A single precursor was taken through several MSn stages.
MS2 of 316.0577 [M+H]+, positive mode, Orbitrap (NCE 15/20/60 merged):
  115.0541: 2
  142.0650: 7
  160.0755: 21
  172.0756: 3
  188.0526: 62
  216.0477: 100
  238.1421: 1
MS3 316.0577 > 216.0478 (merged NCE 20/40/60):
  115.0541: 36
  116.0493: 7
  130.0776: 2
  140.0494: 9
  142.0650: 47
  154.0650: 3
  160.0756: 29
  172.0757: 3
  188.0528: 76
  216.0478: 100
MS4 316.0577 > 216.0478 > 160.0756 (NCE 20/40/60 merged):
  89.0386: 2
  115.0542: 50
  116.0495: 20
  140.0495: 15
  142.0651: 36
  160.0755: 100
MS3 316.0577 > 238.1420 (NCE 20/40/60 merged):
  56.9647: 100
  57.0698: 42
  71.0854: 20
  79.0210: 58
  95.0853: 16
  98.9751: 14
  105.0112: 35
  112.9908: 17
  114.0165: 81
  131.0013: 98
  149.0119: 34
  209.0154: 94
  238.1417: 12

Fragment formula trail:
C15H14N3OS2+ -(C3H4N2S)-> C12H10NOS+ -(C2S)-> C10H10NO+
- Suggest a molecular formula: C15H13N3OS2
- Any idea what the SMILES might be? Cc1cc(SCC(=O)Nc2nccs2)nc2ccccc12
